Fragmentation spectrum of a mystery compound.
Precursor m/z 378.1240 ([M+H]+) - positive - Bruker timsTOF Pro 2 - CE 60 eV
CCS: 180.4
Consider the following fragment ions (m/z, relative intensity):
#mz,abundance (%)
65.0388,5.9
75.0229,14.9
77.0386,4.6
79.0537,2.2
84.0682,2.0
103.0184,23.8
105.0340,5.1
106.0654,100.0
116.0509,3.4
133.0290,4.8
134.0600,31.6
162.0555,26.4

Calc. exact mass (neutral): 377.1158. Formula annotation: C16H19N5O4S. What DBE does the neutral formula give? 10. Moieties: amide, sulfonamide, benzene ring, piperazine, pyrazole. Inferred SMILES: CNC(=O)c1cccc(C(=O)N2CCN(S(=O)(=O)c3cc[nH]n3)CC2)c1. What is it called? N-methyl-3-[4-(1H-pyrazole-3-sulfonyl)piperazine-1-carbonyl]benzamide.
